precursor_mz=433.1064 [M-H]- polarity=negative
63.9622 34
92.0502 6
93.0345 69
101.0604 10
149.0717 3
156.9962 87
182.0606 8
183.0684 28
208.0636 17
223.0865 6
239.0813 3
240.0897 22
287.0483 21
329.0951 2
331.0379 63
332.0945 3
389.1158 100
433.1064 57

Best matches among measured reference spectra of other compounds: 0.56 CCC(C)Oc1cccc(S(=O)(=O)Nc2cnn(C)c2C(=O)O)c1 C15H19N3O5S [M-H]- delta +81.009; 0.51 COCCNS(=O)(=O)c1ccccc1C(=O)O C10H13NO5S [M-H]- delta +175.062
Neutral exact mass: 434.1148
What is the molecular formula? C20H22N2O7S
Peak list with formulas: 389.1158 C19H21N2O5S-; 331.0379 C15H11N2O5S-; 156.9962 C6H5O3S-; 93.0345 C6H5O-; 63.9622 O2S-
Compound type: Benzoic acids and derivatives
Deduced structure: CC(C)(C)C(=O)Oc1ccc(S(=O)(=O)Nc2ccccc2C(=O)NCC(=O)O)cc1
So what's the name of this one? Sivelestat
Which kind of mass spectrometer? Orbitrap ID-X, MSn scans merged into one pseudo-MS2
Collision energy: stepped or merged NCE 20/30/40/60
